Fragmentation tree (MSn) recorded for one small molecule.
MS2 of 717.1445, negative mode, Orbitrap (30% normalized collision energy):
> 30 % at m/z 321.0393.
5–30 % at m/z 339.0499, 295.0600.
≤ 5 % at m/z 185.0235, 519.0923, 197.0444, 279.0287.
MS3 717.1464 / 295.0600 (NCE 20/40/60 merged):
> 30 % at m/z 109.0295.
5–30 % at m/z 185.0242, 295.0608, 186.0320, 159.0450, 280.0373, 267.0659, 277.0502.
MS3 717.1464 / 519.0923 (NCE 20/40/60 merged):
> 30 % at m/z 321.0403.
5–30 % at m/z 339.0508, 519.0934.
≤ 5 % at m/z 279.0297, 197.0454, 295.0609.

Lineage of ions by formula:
C36H29O16-, minus C19H18O11 gives C17H11O5-
C36H29O16-, minus C9H10O5 gives C27H19O11-
Precursor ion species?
[M-H]-
Provide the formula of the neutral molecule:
C36H30O16
Identify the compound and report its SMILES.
c1cc(C=CC(=O)OC(Cc2ccc(O)c(O)c2)C(=O)O)c(C(=Cc2ccc(O)c(O)c2)C(=O)OC(Cc2ccc(O)c(O)c2)C(=O)O)c(O)c1O
Which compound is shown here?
Salvianolic acid E
Typical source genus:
Salvia
